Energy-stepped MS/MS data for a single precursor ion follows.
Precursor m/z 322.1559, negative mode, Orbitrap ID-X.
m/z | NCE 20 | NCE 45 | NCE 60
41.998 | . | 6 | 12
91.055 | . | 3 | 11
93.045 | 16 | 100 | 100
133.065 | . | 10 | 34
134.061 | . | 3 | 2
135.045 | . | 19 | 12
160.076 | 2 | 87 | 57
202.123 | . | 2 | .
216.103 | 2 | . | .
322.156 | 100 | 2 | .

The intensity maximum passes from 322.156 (C19H20N3O2-) at low energy to 93.045 (C5H5N2-) at high energy.
What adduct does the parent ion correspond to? [M-H]-
Major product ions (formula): 160.076 C10H10NO-, 133.065 C9H9O-, 93.045 C5H5N2-, 91.055 C7H7-, 41.998 CNO-
Formula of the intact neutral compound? C19H21N3O2
Translate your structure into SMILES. Cc1ccc(C(=O)N2CCCC(C(=O)Nc3ccncc3)C2)cc1
